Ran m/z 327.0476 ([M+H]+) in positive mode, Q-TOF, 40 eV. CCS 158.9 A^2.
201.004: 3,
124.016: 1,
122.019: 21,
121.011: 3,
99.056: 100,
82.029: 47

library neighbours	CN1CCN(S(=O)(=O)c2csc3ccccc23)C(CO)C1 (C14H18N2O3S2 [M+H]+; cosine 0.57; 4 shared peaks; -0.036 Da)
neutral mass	326.0395
formula	C13H14N2O4S2
groups	amide; sulfone; thioether; benzene ring
smiles	Cc1cc(NC(=O)CSc2ccc(S(C)(=O)=O)cc2)on1
